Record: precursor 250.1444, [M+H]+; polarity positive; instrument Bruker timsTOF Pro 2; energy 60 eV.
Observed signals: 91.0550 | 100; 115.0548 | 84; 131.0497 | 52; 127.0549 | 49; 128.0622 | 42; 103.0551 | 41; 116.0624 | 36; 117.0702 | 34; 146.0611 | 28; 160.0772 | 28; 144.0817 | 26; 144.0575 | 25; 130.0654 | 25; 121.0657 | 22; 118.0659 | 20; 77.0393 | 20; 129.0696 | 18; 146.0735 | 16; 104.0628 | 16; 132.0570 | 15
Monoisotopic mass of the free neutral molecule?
249.1365
Which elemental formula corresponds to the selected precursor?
C14H20NO3+
Propose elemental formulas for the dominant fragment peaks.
131.0497 C9H7O+; 115.0548 C9H7+; 91.0550 C7H7+
Identify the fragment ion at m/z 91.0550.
C7H7+
Loss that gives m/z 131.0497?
C5H13NO2
Key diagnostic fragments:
91.0550 = benzyl/tropylium
Deduce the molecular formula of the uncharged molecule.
C14H19NO3
Equivalents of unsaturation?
6
Substructure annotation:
amide; alcohol; methoxy; benzene ring
Candidate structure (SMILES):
COc1cccc2c1CCN(C(=O)C(C)O)CC2
